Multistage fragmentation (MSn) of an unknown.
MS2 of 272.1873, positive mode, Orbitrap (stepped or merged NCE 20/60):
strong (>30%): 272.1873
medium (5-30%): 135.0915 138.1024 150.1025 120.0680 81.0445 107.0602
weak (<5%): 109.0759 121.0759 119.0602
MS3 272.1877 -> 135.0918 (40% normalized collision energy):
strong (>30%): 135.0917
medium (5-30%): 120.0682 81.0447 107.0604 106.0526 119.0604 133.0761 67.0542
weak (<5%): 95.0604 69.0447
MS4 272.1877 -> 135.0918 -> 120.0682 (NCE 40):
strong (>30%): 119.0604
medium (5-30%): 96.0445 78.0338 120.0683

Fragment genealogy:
C15H22N5+ -(C7H11N3)-> C8H11N2+ -(CH3)-> C7H8N2+
- How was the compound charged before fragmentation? [M+H]+
- Molecular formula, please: C15H21N5
- Write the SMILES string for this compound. CCc1cc(N2CCC(c3ncc[nH]3)CC2)nc(C)n1
